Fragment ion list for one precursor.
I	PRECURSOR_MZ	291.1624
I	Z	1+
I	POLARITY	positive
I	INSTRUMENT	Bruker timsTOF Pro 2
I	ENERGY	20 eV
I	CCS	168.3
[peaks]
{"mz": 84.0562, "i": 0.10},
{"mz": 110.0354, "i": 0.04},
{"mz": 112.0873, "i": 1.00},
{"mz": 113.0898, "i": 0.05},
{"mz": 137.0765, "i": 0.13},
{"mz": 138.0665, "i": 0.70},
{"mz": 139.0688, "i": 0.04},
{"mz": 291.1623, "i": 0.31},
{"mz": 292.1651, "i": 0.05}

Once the [M+H]+ adduct is accounted for, M = 291.1624 - 1.0073 = 290.1551 Da.
The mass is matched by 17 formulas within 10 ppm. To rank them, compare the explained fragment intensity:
C12H20F2N4O2 -1.1 ppm, 93%
C15H19FN4O +2.9 ppm, 93%
C12H23FN4OS -8.7 ppm, 93%
Peak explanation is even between C15H19FN4O and C12H20F2N4O2. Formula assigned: C15H19FN4O (+2.9 ppm, RDBE 8).
Sub-formulas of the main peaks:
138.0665 C6H8N3O+, loss of C9H12FN
137.0765 C9H10F+, loss of C6H10N4O
112.0873 C5H10N3+, loss of C10H10FNO
110.0354 C4H4N3O+, loss of C11H16FN
84.0562 C3H6N3+, loss of C12H14FNO
It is 3-(1-ethyl-1H-pyrazol-5-yl)-1-[(1R)-1-(3-fluoro-4-methylphenyl)ethyl]urea, C15H19FN4O; SMILES string CCn1nccc1NC(=O)NC(C)c1ccc(C)c(F)c1.
Positional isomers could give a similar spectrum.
